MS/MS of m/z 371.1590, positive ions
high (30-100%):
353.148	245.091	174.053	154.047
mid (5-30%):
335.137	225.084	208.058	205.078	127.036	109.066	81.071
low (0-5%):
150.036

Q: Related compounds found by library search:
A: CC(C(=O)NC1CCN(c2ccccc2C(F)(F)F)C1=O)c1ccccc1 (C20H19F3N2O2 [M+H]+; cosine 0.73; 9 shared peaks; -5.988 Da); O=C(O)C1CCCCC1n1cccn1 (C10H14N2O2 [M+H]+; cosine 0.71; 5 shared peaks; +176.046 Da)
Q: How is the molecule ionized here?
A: [M+H]+
Q: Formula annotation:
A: C18H21F3N2O3
Q: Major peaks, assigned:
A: 353.148 C18H20F3N2O2+; 335.137 C18H18F3N2O+; 245.091 C13H13N2O3+; 174.053 C8H7F3N+; 81.071 C6H9+
Q: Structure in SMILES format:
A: O=C(CC1(O)CCCC1)NC1CCN(c2ccccc2C(F)(F)F)C1=O
Q: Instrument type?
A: Bruker timsTOF Pro 2
Q: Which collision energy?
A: 20/40/60 eV combined
Q: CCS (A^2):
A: 181.2
